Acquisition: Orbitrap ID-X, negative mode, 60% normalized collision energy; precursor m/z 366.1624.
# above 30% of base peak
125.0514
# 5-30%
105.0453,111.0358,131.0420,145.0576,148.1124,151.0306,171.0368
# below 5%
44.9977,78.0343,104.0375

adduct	[M+HCOO]-
fragments	145.0576 C6H7F2N2-, 131.0420 C5H5F2N2-, 125.0514 C6H6FN2-
formula	C17H21F2N3O
rdbe	8
smiles	CCC(C)c1ccc(NC(=O)Cn2nc(C(F)F)cc2C)cc1
